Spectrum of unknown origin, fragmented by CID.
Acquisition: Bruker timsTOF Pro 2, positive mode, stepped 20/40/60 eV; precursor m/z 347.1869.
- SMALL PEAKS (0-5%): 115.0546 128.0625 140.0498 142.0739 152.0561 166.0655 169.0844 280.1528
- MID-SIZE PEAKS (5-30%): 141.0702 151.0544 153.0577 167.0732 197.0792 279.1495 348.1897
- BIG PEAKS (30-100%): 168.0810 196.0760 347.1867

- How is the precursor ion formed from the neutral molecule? [M+H]+
- Monoisotopic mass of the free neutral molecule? 346.1794
- Which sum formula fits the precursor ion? C21H23N4O+
- Assign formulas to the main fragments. 196.0760 C13H10NO+; 168.0810 C12H10N+; 167.0732 C12H9N+
- Annotation, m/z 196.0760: C13H10NO+
- Anyone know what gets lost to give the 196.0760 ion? C8H13N3
- Formula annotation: C21H22N4O
- Double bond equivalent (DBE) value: 13
- Which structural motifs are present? amide, benzene ring, pyridine, piperidine, imidazole
- What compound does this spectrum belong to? 3-[3-(1H-imidazol-1-yl)piperidine-1-carbonyl]-2-methyl-6-phenylpyridine
- Predicted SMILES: Cc1nc(-c2ccccc2)ccc1C(=O)N1CCCC(n2ccnc2)C1
